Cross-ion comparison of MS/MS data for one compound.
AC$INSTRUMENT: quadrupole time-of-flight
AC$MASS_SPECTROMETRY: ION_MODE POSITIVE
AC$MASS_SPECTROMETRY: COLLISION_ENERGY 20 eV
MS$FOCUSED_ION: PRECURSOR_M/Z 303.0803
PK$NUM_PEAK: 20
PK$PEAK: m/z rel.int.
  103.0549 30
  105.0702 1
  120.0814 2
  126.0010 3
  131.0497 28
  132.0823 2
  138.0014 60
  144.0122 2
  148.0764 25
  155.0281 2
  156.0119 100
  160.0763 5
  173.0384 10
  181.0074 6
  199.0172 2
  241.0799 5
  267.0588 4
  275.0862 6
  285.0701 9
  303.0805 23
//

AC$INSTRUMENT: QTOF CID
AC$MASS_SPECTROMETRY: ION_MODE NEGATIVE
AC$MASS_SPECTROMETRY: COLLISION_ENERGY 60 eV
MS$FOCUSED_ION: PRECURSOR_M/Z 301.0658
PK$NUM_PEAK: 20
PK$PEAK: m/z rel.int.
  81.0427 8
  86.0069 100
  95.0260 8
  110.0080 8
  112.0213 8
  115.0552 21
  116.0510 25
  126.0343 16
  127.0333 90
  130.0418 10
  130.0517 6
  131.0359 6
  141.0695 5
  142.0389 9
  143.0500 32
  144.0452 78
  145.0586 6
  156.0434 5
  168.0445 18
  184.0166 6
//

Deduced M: 302.0730 from 303.0803 as [M+H]+; 302.0731 from 301.0658 as [M-H]-.
Formula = C15H14N2O3S
Fragments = from the [M+H]+ precursor, 156.0119 C6H6NO2S+, 148.0764 C9H10NO+, 138.0014 C6H4NOS+, 131.0497 C9H7O+, 103.0549 C8H7+
Smiles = c1ccc2c(c1)C(C(=O)NCCc1nc(C(=O)O)cs1)C2
